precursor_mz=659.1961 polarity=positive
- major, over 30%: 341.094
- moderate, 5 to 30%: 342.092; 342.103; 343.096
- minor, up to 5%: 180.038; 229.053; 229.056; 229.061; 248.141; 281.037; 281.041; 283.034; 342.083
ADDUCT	[2M+Na]+
FORMULA	C16H18N2O3S
PRECURSOR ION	C32H36N4NaO6S2+
GROUPS	amide, sulfone, benzene ring, pyridine
SMILES	CC1C(C)S(=O)(=O)CCN1C(=O)c1nccc2ccccc12
NAME	4-(isoquinoline-1-carbonyl)-2,3-dimethyl-1lambda6-thiomorpholine-1,1-dione
INSTRUMENT	Bruker timsTOF Pro 2
COLLISION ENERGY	60 eV
CCS	244.8
